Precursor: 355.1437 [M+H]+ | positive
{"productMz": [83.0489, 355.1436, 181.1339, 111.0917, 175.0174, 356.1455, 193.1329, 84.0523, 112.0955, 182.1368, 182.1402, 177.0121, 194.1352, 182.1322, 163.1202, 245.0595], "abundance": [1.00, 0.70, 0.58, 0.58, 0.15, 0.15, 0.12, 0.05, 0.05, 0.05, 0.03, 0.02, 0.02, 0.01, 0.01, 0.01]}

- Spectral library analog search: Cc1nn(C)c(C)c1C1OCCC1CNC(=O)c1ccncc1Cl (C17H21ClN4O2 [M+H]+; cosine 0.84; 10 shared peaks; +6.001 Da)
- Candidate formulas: C20H22ClF3 (+0.6 ppm), C15H22N4O4S (+0.7 ppm), C11H21F2N6O3P (-4.7 ppm), C15H27FO4S2 (+8.3 ppm); 74 CHNOPSFCl formulas within 10 ppm
- Neutral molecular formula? C15H22N4O4S
- Assigned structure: Cc1nn(C)c(C)c1C1OCCC1CNS(=O)(=O)Cc1ccon1
- MS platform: Bruker timsTOF Pro 2
- Collision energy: 20 eV
- CCS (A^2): 175.3
